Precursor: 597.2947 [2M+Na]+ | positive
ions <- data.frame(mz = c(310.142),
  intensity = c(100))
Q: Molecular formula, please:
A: C17H21NO3
Q: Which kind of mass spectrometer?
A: Bruker timsTOF Pro 2
Q: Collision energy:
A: 40 eV
Q: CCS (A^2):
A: 261.5
